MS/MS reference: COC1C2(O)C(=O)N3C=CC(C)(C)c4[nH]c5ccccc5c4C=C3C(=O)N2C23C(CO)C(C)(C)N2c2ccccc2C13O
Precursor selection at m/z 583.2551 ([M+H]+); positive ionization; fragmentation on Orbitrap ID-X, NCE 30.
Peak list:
LARGE (30-100%) at m/z 350.1494 [C20H20N3O3+], 186.0912 [C12H12NO+].
MEDIUM (5-30%) at m/z 565.2402, 547.2323 [C33H31N4O4+], 525.2123 [C30H29N4O5+], 479.1707 [C28H23N4O4+], 349.1413, 334.1184 [C19H16N3O3+], 323.1384 [C19H19N2O3+], 322.1179 [C18H16N3O3+], 294.0874 [C16H12N3O3+], 216.1018 [C13H14NO2+], 198.0912 [C13H12NO+], 176.0708 [C10H10NO2+], 170.0964 [C12H12N+], 158.0598 [C10H8NO+].
